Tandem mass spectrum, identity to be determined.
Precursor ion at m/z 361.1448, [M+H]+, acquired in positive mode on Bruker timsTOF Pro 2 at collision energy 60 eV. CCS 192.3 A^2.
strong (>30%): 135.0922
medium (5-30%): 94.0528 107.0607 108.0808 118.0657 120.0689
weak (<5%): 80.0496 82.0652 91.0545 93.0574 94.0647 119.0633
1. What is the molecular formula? C16H20N6O2S
2. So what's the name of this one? N-({5H,6H,7H,8H-imidazo[1,2-a]pyridin-2-yl}methyl)-1,3-dimethyl-1H-pyrazolo[3,4-b]pyridine-5-sulfonamide
3. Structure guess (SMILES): Cc1nn(C)c2ncc(S(=O)(=O)NCc3cn4c(n3)CCCC4)cc12
